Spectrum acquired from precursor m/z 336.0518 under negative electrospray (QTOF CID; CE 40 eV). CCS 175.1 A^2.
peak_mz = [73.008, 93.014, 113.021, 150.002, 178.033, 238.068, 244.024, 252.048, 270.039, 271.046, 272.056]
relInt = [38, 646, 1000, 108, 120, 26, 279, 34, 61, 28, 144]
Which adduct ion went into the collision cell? [M-H]-
Which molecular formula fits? C16H13F2NO3S
Give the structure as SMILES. O=C(Nc1sc2c(c1C(=O)O)CCCC2)c1c(F)cccc1F
